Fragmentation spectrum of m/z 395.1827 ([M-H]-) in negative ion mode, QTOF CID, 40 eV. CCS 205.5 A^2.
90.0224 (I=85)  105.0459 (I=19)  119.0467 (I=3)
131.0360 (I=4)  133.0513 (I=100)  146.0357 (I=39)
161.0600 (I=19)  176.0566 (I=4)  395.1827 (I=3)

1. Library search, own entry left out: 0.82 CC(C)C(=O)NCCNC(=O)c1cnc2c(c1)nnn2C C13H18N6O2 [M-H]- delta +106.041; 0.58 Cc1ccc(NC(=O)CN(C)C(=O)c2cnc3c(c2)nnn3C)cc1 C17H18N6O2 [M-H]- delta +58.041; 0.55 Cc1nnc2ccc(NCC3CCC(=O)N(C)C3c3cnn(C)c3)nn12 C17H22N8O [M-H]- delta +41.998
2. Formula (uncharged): C20H24N6O3
3. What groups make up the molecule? amide; methoxy; tertiary amine; benzene ring; pyridine; morpholine
4. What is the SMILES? COc1ccc(C(CNC(=O)c2cnc3c(c2)nnn3C)N2CCOCC2)cc1
